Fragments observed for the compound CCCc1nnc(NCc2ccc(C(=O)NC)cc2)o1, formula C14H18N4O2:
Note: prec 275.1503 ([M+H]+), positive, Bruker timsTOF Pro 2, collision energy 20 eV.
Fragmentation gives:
m/z: 120.082, height: 19, ann: C8H10N+; m/z: 148.076, height: 100, ann: C9H10NO+; m/z: 244.108, height: 46, ann: C13H14N3O2+; m/z: 275.151, height: 30, ann: C14H19N4O2+
Ion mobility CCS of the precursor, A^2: 171.4
